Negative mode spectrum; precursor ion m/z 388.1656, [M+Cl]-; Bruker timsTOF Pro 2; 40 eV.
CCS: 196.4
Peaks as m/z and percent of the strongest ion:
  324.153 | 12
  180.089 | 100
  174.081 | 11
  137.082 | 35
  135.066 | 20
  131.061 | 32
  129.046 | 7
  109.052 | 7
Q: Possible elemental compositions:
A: C18H23N7O (-0.6 ppm), C16H33FNO2PS (+2.4 ppm), C20H32ClNS (+5.1 ppm); 33 CHNOPSFCl formulas within 10 ppm
Q: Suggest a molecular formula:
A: C18H23N7O
Q: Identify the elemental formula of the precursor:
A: C18H23ClN7O-
Q: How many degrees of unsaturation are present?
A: 11
Q: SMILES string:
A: CCn1c(CCNC(=O)C2Cn3c(C)nnc3CN2)nc2ccccc21
